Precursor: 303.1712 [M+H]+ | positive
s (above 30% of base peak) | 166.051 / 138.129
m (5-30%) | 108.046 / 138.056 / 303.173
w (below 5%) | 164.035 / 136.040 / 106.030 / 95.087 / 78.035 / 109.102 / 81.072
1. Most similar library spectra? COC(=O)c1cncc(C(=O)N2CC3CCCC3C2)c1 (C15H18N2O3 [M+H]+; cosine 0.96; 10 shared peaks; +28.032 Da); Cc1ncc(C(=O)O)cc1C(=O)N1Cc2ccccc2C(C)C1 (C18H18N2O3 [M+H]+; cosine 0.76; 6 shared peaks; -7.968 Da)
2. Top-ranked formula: C17H22N2O3
3. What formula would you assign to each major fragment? 166.051 C8H8NO3+, 164.035 C8H6NO3+, 138.129 C9H16N+, 138.056 C7H8NO2+, 108.046 C6H6NO+
4. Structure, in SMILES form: c1ncc(C(=O)N2CCC3(CCCCC3)C2)cc1C(=O)OC
5. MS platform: Bruker timsTOF Pro 2
6. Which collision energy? 40 eV
7. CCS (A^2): 181.2
